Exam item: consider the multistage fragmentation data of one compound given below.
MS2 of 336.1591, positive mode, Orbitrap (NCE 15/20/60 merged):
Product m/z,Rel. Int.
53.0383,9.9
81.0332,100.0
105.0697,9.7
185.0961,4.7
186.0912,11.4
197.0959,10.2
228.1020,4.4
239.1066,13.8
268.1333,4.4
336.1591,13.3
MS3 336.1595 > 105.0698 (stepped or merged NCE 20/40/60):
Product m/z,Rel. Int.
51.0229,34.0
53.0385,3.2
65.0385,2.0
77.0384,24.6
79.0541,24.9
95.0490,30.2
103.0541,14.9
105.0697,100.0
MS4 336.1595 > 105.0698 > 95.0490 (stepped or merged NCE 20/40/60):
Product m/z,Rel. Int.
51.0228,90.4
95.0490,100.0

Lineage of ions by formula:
C21H22NO3+ -(C13H13NO3)-> C8H9+
ADDUCT	[M+H]+
FORMULA	C21H21NO3
SMILES	C(CC(=O)NCc1ccco1)(c1ccccc1)c1cc(C)ccc1O
